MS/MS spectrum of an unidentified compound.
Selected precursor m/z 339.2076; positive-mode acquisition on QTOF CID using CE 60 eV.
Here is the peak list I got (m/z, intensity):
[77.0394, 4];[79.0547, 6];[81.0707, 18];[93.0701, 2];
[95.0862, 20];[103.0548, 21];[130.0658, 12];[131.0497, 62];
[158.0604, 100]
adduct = [M+H]+
neutral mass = 338.1994
precursor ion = C21H27N2O2+
fragments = 158.0604 C10H8NO+; 130.0658 C9H8N+; 95.0862 C7H11+; 81.0707 C6H9+; 79.0547 C6H7+
diagnostic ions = 77.0394 = phenyl
formula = C21H26N2O2
rdbe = 10
groups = amide; benzene ring; pyridine
smiles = O=C(Cc1cc2ccccc2c(=O)[nH]1)NC1CCCCC12CCCC2
